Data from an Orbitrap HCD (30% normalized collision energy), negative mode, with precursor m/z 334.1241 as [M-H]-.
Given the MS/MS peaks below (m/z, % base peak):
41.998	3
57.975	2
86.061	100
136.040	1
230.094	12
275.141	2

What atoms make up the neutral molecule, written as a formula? C16H21N3O3S
Which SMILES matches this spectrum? CC(C)C(=O)NC(=S)Nc1ccccc1C(=O)N1CCOCC1
Best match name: N-isobutyryl-N'-[2-(4-morpholinylcarbonyl)phenyl]thiourea
